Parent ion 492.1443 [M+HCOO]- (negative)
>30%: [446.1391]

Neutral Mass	447.1464
Candidate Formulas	C16H32Cl2FN5S2 (+0.2 ppm), C21H25N3O6S (-0.7 ppm), C20H28F2NO4PS (+3.6 ppm); 111 CHNOPSFCl formulas within 5 ppm
Formula	C21H25N3O6S
Smiles	CCC1Oc2ccc(S(=O)(=O)N3CCC(C(=O)NCc4ccco4)CC3)cc2NC1=O
Name	1-[(2-ETHYL-3-OXO-3,4-DIHYDRO-2H-1,4-BENZOXAZIN-6-YL)SULFONYL]-N-[(FURAN-2-YL)METHYL]PIPERIDINE-4-CARBOXAMIDE
Instrument	Orbitrap ID-X
Collision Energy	15% (normalized)
